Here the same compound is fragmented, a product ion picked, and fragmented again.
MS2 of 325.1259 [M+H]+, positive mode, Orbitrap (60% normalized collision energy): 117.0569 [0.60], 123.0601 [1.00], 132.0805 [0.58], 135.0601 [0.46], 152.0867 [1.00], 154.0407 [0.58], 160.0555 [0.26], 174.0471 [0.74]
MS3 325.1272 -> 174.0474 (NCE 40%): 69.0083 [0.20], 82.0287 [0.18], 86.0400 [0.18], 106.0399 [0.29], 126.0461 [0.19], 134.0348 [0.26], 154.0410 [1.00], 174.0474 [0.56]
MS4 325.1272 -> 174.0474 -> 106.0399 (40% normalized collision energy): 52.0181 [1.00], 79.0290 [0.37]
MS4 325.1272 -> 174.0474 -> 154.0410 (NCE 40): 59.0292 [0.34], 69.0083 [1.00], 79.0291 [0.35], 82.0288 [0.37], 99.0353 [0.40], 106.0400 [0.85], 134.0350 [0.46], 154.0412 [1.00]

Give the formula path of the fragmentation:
C15H16F3N4O+ -(C9H10FN)-> C6H6F2N3O+ -(CH2F2O)-> C5H4N3+
C15H16F3N4O+ -(C9H10FN)-> C6H6F2N3O+ -(FH)-> C6H5FN3O+
MolecularFormula: C15H15F3N4O. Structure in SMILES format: O=C(Nc1ccn(CC(F)F)n1)N1CCc2cc(F)ccc2C1.
